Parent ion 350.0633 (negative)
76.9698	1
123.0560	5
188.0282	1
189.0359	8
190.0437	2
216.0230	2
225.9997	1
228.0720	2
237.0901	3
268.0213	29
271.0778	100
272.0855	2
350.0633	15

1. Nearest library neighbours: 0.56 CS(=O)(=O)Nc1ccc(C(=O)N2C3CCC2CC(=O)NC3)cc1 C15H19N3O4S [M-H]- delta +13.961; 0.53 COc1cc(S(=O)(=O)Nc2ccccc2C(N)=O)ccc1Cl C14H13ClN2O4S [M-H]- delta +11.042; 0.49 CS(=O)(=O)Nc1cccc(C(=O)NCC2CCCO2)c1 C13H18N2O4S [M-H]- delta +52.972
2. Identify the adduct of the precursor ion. [M-H]-
3. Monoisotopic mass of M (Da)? 351.0711
4. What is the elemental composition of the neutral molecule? C15H17N3O3S2
5. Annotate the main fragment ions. 271.0778 C14H13N3OS-; 268.0213 C10H10N3O2S2-
6. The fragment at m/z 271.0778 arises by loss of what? CH3O2S
7. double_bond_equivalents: 9
8. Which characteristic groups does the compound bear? amide; aniline nitrogen; sulfonamide; benzene ring; thiazole
9. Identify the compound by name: N-[4-(4-methanesulfonamidophenyl)-1,3-thiazol-2-yl]pent-4-enamide
10. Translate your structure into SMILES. c1cc(NS(C)(=O)=O)ccc1-c1csc(NC(=O)CCC=C)n1
11. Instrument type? Orbitrap ID-X
12. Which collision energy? 30% (normalized)
